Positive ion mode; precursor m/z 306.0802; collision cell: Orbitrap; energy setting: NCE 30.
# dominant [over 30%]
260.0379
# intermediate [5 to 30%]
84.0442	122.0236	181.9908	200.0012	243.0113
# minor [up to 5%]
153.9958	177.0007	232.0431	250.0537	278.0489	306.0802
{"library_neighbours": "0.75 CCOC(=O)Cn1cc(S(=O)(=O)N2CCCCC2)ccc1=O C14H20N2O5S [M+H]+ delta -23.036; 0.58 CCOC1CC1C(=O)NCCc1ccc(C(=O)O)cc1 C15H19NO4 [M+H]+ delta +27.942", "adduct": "[M+H]+", "candidate_formulas": "C7H17ClFN5O3S (+1.5 ppm), C15H15NO4S (+2.4 ppm), C17H17Cl2N (-2.9 ppm), C18H12ClN3 (+3.1 ppm), C13H17F2NOS2 (+3.1 ppm); 23 CHNOPSFCl formulas within 5 ppm", "formula": "C15H15NO4S", "precursor_ion": "C15H16NO4S+", "neutral_losses": "C2H6O (ethanol) to 260.0379", "groups": "ester; benzene ring; pyridine", "smiles": "C(C)OC(=O)c1c(C)[nH]c(=O)c(Sc2ccccc2)c1O"}
